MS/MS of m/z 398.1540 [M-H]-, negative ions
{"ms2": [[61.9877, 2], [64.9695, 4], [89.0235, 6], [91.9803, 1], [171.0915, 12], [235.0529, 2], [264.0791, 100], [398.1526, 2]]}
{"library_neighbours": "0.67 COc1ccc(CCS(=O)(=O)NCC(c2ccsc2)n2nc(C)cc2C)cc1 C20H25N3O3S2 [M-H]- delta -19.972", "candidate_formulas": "C20H27ClFNO4 (0.0 ppm), C24H21F4N (+0.7 ppm), C21H25N3O3S (-1.0 ppm), C14H30N3O6PS (+5.0 ppm); 53 CHNOPSFCl formulas within 5 ppm", "formula": "C21H25N3O3S", "precursor_ion": "C21H24N3O3S-", "smiles": "COc1ccc(CCS(=O)(=O)NCCc2ccc(-c3ccnn3C)cc2)cc1", "instrument": "Orbitrap ID-X", "collision_energy": "15% (normalized)"}
